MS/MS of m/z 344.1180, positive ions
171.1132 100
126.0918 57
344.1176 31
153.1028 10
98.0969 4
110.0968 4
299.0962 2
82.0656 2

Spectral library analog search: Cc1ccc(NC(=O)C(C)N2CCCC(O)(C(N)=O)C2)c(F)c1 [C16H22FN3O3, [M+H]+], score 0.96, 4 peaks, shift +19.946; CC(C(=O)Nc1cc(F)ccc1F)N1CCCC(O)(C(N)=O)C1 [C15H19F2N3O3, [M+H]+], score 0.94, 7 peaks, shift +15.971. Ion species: [M+H]+. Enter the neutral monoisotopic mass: 343.1099. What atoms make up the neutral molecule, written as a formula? C15H19ClFN3O3. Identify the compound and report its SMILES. CC(C(=O)Nc1cc(Cl)ccc1F)N1CCCC(O)(C(N)=O)C1. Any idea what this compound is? 1-{1-[(5-chloro-2-fluorophenyl)carbamoyl]ethyl}-3-hydroxypiperidine-3-carboxamide. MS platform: Bruker timsTOF Pro 2. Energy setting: stepped 20/40/60 eV. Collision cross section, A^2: 182.6.
